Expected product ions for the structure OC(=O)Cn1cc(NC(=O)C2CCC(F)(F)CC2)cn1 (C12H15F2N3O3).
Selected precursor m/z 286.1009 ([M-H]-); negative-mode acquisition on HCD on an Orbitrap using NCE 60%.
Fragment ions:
Tall (>30%): m/z 41.9981 [CNO-]
Medium (5-30%): m/z 67.0297 [C3H3N2-],69.0452 [C3H5N2-]
